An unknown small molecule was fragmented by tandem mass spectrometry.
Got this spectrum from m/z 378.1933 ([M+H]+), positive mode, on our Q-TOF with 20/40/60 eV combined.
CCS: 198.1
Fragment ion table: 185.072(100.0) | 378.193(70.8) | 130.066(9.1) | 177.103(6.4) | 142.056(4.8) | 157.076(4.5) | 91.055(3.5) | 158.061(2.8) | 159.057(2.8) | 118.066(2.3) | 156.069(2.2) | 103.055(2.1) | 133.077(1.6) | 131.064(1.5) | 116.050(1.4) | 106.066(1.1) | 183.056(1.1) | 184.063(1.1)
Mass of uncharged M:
377.1852
Precursor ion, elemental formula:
C21H24N5O2+
Elemental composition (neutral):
C21H23N5O2
Which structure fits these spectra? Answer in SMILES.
Cc1ccccc1-n1cc(C(=O)NCc2cccc(N3CCOCC3)n2)cn1
